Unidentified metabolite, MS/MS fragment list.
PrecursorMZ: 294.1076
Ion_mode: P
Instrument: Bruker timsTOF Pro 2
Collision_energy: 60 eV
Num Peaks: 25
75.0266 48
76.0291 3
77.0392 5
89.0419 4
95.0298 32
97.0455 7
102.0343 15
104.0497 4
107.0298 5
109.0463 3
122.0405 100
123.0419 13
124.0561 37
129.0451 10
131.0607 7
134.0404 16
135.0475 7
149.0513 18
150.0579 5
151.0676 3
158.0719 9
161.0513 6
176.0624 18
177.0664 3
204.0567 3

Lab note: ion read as [M+H]+, so M = 294.1076 - 1.0073 = 293.1003 Da.
formula_candidates=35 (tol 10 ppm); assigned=C14H16FN3OS; error=+1.7 ppm; rdbe=8
Subformula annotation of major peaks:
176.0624 C9H7FN3+, loss of C5H10OS
161.0513 C9H6FN2+, loss of C5H11NOS
97.0455 C6H6F+, loss of C8H11N3OS
95.0298 C6H4F+, loss of C8H13N3OS
75.0266 C3H7S+, loss of C11H10FN3O
Assigned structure CSC(C)CC(=O)Nc1cnn(-c2ccccc2F)c1; molecular formula C14H16FN3OS.
